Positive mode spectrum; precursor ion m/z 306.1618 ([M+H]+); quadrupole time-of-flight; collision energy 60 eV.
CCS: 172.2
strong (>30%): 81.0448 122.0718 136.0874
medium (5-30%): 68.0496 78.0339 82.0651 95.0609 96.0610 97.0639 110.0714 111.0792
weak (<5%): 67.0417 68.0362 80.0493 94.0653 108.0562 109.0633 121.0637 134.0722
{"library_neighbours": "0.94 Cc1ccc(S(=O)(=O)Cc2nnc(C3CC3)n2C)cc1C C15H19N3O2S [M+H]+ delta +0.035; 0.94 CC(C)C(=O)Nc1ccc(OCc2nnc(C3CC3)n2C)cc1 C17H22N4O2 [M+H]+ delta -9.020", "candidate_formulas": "C16H20FN3O2 (+1.9 ppm), C14H25FNO3P (-3.6 ppm), C13H24ClF4N (+3.9 ppm), C15H25ClFNO2 (-4.1 ppm); 20 CHNOPSFCl formulas within 10 ppm", "formula": "C16H20FN3O2", "groups": "benzene ring; aryl fluoride", "smiles": "CC(C)Oc1cc(F)ccc1OCc1nnc(C2CC2)n1C"}
